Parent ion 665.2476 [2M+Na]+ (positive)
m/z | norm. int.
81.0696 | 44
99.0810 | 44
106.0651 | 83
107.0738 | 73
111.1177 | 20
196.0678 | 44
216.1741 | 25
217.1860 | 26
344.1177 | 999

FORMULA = C16H17F2N3O2
FRAGMENTS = 344.1177 C16H17F2N3NaO2+, 196.0678 C9H8F2N3+, 106.0651 C7H8N+, 99.0810 C6H11O+, 81.0696 C6H9+
SMILES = N(C(=O)C1CCC(C)(C)O1)c1cc(-c2cccc(F)c2F)n[nH]1
INSTRUMENT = Bruker timsTOF Pro 2
COLLISION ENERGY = 60 eV
CCS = 266.4
